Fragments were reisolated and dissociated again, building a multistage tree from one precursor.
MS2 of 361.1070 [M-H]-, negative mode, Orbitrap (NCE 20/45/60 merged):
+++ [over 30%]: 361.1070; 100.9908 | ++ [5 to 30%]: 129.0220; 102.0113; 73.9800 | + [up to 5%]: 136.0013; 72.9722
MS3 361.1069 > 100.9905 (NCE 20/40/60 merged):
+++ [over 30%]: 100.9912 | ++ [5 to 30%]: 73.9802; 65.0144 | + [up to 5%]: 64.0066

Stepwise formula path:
C17H18ClN4O3- -(C14H16N2O3)-> C3H2ClN2-
Provide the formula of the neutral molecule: C17H19ClN4O3
Inferred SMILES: CCn1ncc(Cl)c1C(=O)Nc1ccc(C(=O)N2CCOCC2)cc1
